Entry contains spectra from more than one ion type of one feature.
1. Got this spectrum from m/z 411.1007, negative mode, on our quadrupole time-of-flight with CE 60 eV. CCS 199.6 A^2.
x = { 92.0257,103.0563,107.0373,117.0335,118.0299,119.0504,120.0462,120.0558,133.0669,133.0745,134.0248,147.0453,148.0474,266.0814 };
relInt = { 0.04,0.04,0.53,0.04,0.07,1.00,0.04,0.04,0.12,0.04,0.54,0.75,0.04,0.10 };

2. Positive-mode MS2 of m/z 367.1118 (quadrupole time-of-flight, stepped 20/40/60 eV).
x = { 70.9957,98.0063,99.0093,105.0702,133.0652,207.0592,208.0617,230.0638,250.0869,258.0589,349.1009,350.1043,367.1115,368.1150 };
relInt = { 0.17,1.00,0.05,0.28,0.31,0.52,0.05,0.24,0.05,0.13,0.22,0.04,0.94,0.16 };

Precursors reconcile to 366.1025 from 411.1007 as [M+HCOO]-, 366.1045 from 367.1118 as [M+H]+.
Molecular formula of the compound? C20H18N2O3S
Major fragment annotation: from the [M+HCOO]- precursor, 147.0453 C9H7O2-; 134.0248 C7H4NO2-; 133.0669 C9H9O-; 119.0504 C8H7O-; 107.0373 C6H5NO-
SMILES: O=C(Nc1cccc(OCc2cscn2)c1)C1COc2ccccc2C1
